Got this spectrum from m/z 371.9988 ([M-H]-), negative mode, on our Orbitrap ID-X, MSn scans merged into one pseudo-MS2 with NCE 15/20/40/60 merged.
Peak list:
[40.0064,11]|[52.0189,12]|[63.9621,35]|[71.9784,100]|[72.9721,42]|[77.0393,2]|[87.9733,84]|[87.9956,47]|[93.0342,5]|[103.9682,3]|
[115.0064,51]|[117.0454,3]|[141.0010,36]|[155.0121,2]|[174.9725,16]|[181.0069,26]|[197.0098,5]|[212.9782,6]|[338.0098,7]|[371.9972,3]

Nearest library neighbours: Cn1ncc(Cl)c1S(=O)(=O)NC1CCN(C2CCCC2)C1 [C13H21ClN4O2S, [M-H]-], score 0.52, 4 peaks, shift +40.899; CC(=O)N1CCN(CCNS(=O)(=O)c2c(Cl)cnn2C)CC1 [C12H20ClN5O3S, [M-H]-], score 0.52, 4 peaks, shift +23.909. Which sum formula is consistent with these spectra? C12H12ClN5O3S2. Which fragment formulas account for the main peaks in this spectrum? 115.0064 C4H4ClN2-; 71.9784 CN2S-; 63.9621 O2S-. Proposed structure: Cn1ncc(Cl)c1C(=O)NC(=S)NNS(=O)(=O)c1ccccc1.
